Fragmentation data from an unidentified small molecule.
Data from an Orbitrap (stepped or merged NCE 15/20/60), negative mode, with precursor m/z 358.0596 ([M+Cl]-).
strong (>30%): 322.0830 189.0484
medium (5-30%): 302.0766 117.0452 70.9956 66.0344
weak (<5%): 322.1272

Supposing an [M+Cl]- ion, M works out to 358.0596 - 34.9694 = 323.0902 Da.
Neutral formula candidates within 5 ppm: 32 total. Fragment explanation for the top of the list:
C15H15F2N3OS -0.6 ppm, 98%
C11H14N7O3P +1.9 ppm, 95%
C18H14FN3S +2.9 ppm, 98%
C12H16F3N3O2S -4.1 ppm, 98%
Coverage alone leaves C15H15F2N3OS and C18H14FN3S tied. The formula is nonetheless C15H15F2N3OS (-0.6 ppm, RDBE 9).
Explained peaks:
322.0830 C15H14F2N3OS-, loss of hydrogen chloride (ClH)
302.0766 C15H13FN3OS-, loss of ClFH2
117.0452 C7H5N2-, loss of C8H10ClF2NOS
66.0344 C4H4N-, loss of C11H11ClF2N2OS
Best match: Cc1csc(-c2ccc(NC(=O)N3CCC(F)(F)C3)cc2)n1 [C15H15F2N3OS]
